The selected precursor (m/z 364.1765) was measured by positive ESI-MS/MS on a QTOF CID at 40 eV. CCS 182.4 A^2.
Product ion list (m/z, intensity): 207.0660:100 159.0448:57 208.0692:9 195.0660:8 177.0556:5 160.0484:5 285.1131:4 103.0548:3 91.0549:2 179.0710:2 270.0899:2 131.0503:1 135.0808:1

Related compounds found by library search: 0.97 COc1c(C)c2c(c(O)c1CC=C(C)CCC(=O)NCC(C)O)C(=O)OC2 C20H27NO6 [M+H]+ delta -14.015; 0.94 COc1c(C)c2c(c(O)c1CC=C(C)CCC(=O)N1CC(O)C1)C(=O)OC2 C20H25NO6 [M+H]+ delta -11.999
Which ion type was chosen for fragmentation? [M+H]+
Which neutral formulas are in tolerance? C11H23FN9O2P (-1.1 ppm), C19H25NO6 (+2.9 ppm), C16H30Cl2F3N (-4.2 ppm), C14H26ClN5O4 (+5.2 ppm), C15H27FN3O4P (-8.5 ppm); 51 CHNOPSFCl formulas within 10 ppm
Formula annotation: C19H25NO6
Which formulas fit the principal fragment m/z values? 207.0660 C11H11O4+; 195.0660 C10H11O4+; 159.0448 C10H7O2+
Which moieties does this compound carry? lactone; amide; phenol; methoxy; benzene ring
2D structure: c1(O)c(CC=C(C)CCC(=O)NOCC)c(OC)c(C)c2c1C(=O)OC2
